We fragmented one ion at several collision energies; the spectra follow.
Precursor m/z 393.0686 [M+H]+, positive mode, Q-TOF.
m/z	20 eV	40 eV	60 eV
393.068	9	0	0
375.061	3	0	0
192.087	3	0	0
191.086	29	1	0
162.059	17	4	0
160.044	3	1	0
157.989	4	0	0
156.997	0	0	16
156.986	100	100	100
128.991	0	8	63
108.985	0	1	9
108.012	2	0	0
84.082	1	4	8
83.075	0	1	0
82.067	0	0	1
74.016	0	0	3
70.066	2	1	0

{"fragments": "162.059 C6H12NO2S+; 128.991 C6H3ClF+", "formula": "C15H18ClFN2O5S", "smiles": "CS(=O)(=O)N1CCC(N(CC(=O)O)C(=O)c2ccc(F)cc2Cl)CC1", "name": "2-[1-(2-chloro-4-fluorophenyl)-N-(1-methanesulfonylpiperidin-4-yl)formamido]acetic acid"}
